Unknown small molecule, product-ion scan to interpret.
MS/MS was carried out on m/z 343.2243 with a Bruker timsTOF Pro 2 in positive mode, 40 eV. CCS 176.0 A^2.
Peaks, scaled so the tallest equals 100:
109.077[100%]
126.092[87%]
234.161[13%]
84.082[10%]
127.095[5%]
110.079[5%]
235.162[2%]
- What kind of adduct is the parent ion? [M+H]+
- Precursor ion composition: C18H27N6O+
- Assigned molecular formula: C18H26N6O
- What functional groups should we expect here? amide; pyrrolidine; pyrazole
- Annotated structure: c1(C)[nH]nc(C)c1CCC(=O)N1CCCC1Cn1cc(C2CC2)nn1
